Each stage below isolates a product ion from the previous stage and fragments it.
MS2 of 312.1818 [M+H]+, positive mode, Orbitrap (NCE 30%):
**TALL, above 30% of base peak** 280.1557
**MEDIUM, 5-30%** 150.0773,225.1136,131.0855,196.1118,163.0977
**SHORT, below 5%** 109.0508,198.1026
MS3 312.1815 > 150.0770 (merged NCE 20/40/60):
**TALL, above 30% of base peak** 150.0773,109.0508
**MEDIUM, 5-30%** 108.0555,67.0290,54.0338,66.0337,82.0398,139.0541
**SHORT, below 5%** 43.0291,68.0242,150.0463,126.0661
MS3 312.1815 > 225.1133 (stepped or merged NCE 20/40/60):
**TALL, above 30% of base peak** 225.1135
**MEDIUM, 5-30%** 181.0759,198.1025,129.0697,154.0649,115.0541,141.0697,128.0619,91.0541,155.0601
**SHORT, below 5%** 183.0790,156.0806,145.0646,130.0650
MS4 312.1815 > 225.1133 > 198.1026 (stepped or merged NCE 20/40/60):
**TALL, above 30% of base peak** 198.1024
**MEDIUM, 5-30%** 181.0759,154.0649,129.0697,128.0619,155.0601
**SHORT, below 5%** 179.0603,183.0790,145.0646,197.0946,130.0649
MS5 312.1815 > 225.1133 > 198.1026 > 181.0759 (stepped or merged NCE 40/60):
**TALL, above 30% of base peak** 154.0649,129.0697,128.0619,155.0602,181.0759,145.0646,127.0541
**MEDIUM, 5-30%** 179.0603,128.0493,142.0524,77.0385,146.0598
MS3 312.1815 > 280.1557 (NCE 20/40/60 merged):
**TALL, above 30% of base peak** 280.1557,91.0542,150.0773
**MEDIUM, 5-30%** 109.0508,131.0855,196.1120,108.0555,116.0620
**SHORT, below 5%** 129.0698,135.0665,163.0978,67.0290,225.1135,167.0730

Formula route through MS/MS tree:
C17H22N5O+ -(C11H14O)-> C6H8N5+
C17H22N5O+ -(CH4O)-> C16H18N5+
1. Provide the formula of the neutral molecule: C17H21N5O
2. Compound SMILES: CCC(CNc1cc(C)nc2ncnn12)(OC)c1ccccc1
